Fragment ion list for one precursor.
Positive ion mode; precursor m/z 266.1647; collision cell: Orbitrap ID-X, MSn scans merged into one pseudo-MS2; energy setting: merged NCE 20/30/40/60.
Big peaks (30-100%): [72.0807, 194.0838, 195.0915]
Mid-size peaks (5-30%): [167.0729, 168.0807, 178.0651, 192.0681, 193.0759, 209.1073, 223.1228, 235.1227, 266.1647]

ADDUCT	[M+H]+
FORMULA	C17H19N3
NAME	mirtazapine
SMILES	c12ccccc1Cc1cccnc1N1CCN(C)CC21
